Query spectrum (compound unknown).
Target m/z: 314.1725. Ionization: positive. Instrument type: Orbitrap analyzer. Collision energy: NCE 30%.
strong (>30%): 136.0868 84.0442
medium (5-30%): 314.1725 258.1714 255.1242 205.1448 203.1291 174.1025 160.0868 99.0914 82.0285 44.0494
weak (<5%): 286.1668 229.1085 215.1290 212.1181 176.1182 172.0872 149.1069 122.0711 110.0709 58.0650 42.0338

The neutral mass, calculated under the [M+H]+ assumption, is 314.1725 - 1.0073 = 313.1652 Da.
The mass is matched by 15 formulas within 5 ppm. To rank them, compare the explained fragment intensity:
C15H19N7O +0.4 ppm, 100%
C12H20FN7O2 -3.3 ppm, 98%
C13H24N5O2P -4.9 ppm, 89%
C14H23N3O5 +4.6 ppm, 60%
Record: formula C15H19N7O; mass accuracy +0.4 ppm; RDBE 10; chosen by fragment support.
Fragment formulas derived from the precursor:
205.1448 C11H17N4+, loss of C4H3N3O
203.1291 C11H15N4+, loss of C4H5N3O
160.0868 C9H10N3+, loss of C6H10N4O
136.0868 C7H10N3+, loss of C8H10N4O
44.0494 C2H6N+, loss of C13H14N6O
Hence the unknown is C1C2CN(C(=O)c3cn(C)nn3)CC2CN1c1nccc(C)n1, corresponding to C15H19N7O.
Any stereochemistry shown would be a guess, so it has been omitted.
